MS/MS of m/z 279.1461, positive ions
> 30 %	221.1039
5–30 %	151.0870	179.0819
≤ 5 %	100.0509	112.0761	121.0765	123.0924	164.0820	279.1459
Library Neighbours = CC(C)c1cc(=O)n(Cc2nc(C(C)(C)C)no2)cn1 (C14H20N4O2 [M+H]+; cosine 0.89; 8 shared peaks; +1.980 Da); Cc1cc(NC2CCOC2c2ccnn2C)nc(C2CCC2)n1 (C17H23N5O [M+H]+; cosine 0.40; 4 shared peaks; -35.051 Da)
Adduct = [M+H]+
Neutral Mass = 278.1379
Formula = C13H18N4O3
Fragments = 221.1039 C10H13N4O2+, 151.0870 C8H11N2O+
Name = 3-{[3-(1-methoxyethyl)-1,2,4-oxadiazol-5-yl]methyl}-6-(propan-2-yl)-3,4-dihydropyrimidin-4-one
Smiles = COC(C)c1noc(Cn2cnc(C(C)C)cc2=O)n1
Instrument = Bruker timsTOF Pro 2
Collision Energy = 20 eV
Ccs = 170.0
